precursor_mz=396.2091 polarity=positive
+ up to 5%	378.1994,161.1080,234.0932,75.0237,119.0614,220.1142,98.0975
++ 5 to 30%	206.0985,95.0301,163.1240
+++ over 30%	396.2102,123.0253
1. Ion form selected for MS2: [M+H]+
2. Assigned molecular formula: C23H26FN3O2
3. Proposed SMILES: C1CN(C(=O)c2ccc(F)cc2)CCC1C(=O)Nc1ccccc1N1CCCC1
4. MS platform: Bruker timsTOF Pro 2
5. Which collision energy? 20/40/60 eV combined
6. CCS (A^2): 188.6
